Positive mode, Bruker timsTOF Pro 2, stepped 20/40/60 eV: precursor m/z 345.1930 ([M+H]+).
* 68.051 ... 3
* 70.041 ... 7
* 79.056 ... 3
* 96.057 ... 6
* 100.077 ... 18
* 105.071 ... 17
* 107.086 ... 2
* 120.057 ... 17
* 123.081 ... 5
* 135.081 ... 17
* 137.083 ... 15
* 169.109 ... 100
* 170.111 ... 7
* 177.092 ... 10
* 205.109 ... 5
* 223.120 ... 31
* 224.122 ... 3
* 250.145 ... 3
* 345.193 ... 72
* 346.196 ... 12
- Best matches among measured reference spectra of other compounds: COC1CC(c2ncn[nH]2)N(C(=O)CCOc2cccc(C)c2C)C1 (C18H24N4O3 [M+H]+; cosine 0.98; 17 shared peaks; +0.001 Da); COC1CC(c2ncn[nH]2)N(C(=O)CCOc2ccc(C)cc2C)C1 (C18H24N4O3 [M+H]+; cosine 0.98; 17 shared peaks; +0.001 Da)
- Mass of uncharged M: 344.1848
- Determine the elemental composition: C18H24N4O3
- Which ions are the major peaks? 223.120 C10H15N4O2+; 169.109 C7H13N4O+; 100.077 C5H10NO+
- Title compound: 3-(3,5-dimethylphenoxy)-1-[(2S,4R)-4-methoxy-2-(1H-1,2,4-triazol-5-yl)pyrrolidin-1-yl]propan-1-one
- Top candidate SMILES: COC1CC(c2ncn[nH]2)N(C(=O)CCOc2cc(C)cc(C)c2)C1
